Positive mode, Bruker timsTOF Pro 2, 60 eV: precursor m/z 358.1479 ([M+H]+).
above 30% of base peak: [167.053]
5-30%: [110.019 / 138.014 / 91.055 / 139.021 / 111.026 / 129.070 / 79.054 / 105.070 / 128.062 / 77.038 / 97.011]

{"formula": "C20H23NO3S", "smiles": "CCCc1cc(C(=O)N2CC(C(=O)O)C(c3ccccc3)C2)sc1C"}
